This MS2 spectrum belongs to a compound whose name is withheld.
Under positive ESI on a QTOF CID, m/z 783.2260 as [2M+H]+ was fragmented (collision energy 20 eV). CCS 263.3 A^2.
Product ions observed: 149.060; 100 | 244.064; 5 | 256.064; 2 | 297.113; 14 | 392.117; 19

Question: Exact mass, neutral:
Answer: 391.1090
Question: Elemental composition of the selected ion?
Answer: C38H43N2O12S2+
Question: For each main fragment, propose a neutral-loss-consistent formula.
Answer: 392.117 C19H22NO6S+, 244.064 C10H14NO4S+, 149.060 C9H9O2+
Question: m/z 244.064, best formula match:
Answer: C10H14NO4S+
Question: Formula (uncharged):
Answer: C19H21NO6S
Question: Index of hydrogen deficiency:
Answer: 10
Question: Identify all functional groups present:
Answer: sulfonamide; benzene ring
Question: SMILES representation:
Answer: CN(Cc1ccc2c(c1)OCCO2)S(=O)(=O)c1ccc2c(c1)OCCCO2
